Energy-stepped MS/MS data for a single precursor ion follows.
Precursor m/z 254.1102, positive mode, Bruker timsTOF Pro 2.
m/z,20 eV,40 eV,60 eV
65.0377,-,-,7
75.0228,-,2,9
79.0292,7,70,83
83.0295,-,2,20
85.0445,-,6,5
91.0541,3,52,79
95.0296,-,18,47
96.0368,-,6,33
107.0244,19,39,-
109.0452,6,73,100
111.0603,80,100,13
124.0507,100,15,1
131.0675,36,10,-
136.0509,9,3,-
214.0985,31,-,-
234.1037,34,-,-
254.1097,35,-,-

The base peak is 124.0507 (C5H6N3O+) when the collision energy is low and 109.0452 (C7H6F+) when it is high.
Q: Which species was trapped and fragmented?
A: [M+H-H2O]+
Q: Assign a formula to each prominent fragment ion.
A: 234.1037 C12H13FN3O+, 214.0985 C12H12N3O+, 131.0675 C7H9F2+, 124.0507 C5H6N3O+, 111.0603 C7H8F+, 109.0452 C7H6F+, 107.0244 C5H3N2O+, 95.0296 C6H4F+
Q: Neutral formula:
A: C12H15F2N3O2
Q: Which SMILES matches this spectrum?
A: O=C(NCC1(O)CCC(F)(F)CC1)c1cnccn1
